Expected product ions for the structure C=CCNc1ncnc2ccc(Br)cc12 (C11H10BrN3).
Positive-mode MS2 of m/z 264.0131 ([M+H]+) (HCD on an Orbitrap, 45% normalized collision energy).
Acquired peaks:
30-100%: 264.0136 / 237.0026 / 158.0839 / 58.0649
5-30%: 235.9833 / 223.9820 / 221.9790 / 208.9711 / 168.0680 / 131.0727 / 41.0385
